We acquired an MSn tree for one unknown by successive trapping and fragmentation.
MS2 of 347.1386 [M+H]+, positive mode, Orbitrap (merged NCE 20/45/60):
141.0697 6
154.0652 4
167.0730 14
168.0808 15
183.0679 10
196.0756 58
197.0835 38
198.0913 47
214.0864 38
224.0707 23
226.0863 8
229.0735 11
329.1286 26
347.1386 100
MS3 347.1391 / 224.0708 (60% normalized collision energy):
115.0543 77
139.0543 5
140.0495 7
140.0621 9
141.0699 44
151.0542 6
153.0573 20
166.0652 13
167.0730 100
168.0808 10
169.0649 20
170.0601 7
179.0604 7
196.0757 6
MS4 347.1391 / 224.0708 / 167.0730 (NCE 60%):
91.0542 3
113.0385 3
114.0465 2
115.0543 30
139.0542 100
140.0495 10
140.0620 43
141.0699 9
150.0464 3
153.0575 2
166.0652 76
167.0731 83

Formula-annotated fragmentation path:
C21H19N2O3+, minus C7H9NO gives C14H10NO2+, minus C2HO2 gives C12H9N+
Question: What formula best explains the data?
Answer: C21H18N2O3
Question: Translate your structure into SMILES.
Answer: Cc1cccc(O)c1NC(=O)c1cncc(-c2ccc3c(c2)CCO3)c1
